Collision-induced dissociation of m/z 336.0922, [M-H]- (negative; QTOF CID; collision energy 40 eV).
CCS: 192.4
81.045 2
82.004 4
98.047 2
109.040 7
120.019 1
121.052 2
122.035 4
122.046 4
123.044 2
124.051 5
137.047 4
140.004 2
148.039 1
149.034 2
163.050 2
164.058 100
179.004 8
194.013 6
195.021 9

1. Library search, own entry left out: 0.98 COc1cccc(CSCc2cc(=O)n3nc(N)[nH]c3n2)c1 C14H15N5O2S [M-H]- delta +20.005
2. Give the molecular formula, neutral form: C17H15N5OS
3. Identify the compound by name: 2-amino-5-({[(naphthalen-1-yl)methyl]sulfanyl}methyl)-3H,7H-[1,2,4]triazolo[1,5-a]pyrimidin-7-one
4. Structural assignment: Nc1nn2c(=O)cc(CSCc3cccc4ccccc34)nc2[nH]1
